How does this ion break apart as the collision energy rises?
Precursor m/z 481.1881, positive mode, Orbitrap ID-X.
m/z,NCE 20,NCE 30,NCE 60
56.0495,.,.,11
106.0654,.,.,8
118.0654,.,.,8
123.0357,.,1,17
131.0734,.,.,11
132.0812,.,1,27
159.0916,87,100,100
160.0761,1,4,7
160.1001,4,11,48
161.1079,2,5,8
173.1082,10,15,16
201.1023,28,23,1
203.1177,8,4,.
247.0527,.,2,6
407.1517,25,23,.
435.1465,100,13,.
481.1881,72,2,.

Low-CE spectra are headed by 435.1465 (C23H20FN4O4+); high-CE spectra are headed by 159.0916 (C10H11N2+).
Adduct: [M+H]+
Fragments: 435.1465 C23H20FN4O4+; 407.1517 C22H20FN4O3+; 201.1023 C12H13N2O+; 160.1001 C10H12N2+; 159.0916 C10H11N2+; 132.0812 C9H10N+; 56.0495 C3H6N+
Formula: C25H25FN4O5
Smiles: CCOC(=O)c1nn(-c2ccc(F)cc2)c(=O)cc1OCC(=O)N1CCN(c2ccccc2)CC1
